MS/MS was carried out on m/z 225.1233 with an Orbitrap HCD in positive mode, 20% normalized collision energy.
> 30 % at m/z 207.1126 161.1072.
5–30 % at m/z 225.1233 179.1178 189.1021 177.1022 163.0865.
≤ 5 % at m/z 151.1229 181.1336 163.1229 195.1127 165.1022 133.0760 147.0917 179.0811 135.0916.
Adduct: [M+H]+
Mass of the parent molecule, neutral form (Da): 224.1161
Anyone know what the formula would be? C11H16N2O3
Identify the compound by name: 1-ethyl-3-(oxan-4-yl)-1H-pyrazole-4-carboxylic acid
Translate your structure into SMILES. n1(CC)cc(C(=O)O)c(C2CCOCC2)n1
